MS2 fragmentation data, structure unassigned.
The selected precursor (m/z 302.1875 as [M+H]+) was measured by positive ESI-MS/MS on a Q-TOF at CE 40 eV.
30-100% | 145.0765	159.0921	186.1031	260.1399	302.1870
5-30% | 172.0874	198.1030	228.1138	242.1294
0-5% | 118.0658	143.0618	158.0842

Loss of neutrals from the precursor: C3H6 (propene) to 260.1399. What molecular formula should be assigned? C17H23N3O2. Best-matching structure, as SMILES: Cc1ccc2ncnc(N3CCOC(COC(C)C)C3)c2c1.
